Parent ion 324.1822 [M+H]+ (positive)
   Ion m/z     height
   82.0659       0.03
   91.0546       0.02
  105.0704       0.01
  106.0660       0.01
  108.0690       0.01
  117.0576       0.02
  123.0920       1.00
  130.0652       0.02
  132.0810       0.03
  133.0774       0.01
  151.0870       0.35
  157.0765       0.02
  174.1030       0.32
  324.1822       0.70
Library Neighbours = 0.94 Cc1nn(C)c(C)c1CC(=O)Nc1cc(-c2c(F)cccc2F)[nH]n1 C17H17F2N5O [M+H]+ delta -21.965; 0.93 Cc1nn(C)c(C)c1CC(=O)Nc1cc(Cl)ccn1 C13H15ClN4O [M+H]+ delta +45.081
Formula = C18H21N5O
Smiles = Cc1ccccc1-c1cc(NC(=O)Cc2c(C)nn(C)c2C)[nH]n1
Name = N-[3-(2-methylphenyl)-1H-pyrazol-5-yl]-2-(1,3,5-trimethyl-1H-pyrazol-4-yl)acetamide
Instrument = Bruker timsTOF Pro 2
Collision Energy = stepped 20/40/60 eV
Ccs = 187.9
